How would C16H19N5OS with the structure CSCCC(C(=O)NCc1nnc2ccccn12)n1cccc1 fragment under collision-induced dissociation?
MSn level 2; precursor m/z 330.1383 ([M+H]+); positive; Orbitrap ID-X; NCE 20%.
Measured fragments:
330.1385	999	C16H20N5OS+
149.0822	573	C7H9N4+
132.0557	325	C7H6N3+
106.0651	204	C7H8N+
154.0685	138	C8H12NS+
120.0556	50	C6H6N3+
282.1354	25	C15H16N5O+
237.1137	23
